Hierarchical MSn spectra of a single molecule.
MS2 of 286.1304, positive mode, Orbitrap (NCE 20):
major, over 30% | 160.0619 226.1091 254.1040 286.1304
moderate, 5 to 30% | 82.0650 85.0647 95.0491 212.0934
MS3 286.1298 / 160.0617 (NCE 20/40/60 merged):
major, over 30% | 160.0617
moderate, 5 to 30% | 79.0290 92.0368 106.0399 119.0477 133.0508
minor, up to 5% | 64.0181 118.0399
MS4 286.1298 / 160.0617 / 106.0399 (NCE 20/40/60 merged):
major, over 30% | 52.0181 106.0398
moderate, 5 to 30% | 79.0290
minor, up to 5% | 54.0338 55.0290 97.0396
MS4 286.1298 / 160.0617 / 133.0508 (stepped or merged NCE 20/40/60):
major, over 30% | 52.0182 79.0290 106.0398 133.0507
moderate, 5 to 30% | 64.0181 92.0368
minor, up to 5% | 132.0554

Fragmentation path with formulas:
C14H16N5O2+, minus C7H10O2 gives C7H6N5+, minus C2H2N2 gives C5H4N3+
C14H16N5O2+, minus C7H10O2 gives C7H6N5+, minus CHN gives C6H5N4+
{"adduct": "[M+H]+", "formula": "C14H15N5O2", "smiles": "c1nc2c(-c3noc(CC4(COC)CC4)n3)cccn2n1"}
